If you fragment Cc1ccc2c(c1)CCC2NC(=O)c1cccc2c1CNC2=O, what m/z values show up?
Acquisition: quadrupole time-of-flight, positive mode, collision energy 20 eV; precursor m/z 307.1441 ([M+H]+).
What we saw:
131.0859 / 70 [C10H11+] | 160.0386 / 14 [C9H6NO2+] | 177.0664 / 100 [C9H9N2O2+] | 307.1426 / 22 [C19H19N2O2+]
